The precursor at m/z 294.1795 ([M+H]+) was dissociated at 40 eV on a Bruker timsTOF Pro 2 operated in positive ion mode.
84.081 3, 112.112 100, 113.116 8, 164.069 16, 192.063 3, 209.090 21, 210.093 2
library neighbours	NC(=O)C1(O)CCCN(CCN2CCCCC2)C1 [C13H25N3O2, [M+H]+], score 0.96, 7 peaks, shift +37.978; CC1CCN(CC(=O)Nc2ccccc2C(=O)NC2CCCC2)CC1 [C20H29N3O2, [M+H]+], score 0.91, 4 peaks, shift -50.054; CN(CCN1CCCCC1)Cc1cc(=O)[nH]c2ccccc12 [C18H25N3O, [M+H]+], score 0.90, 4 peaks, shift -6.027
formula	C13H22F3N3O
precursor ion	C13H23F3N3O+
neutral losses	C5H11N (piperidine) to 209.090
diagnostic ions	84.081 = tetrahydropyridinium (piperidine type)
smiles	NC(=O)C1CN(CCN2CCCCC2)CC1C(F)(F)F
